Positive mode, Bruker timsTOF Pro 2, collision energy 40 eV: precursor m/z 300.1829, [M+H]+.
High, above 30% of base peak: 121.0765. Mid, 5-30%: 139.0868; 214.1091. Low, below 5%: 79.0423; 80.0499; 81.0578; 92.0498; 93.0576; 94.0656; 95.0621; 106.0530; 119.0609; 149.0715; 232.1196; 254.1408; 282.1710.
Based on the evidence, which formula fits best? C16H21N5O
Functional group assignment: amide; aniline nitrogen; pyridine; pyrazole
Assigned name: N-[1-(1-cyclopropylethyl)-1H-pyrazol-5-yl]-4-(dimethylamino)pyridine-2-carboxamide
Structure, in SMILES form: CC(C1CC1)n1nccc1NC(=O)c1cc(N(C)C)ccn1
